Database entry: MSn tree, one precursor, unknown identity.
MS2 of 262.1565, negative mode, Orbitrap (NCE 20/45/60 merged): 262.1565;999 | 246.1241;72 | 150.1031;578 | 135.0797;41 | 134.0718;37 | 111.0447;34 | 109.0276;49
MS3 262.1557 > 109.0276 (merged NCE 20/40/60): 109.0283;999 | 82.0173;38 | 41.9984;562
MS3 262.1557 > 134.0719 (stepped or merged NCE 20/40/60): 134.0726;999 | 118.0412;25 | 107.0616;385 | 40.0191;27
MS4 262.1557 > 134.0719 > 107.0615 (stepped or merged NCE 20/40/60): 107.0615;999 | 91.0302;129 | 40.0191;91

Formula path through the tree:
C14H20N3O2- -(C7H12O2)-> C7H8N3- -(CHN)-> C6H7N2-
Precursor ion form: [M-H]-
Q: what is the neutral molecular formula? C14H21N3O2
Candidate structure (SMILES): CC(C)(C)c1ncc(NC(=O)C2CCOCC2)cn1
